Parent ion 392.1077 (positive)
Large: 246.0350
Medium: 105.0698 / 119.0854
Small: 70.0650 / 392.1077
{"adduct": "[M+H]+", "formula": "C20H22ClNO3S", "smiles": "Cc1ccccc1CCC(=O)N1CCC(S(=O)(=O)c2ccc(Cl)cc2)C1", "instrument": "Orbitrap ID-X", "collision_energy": "30% (normalized)"}
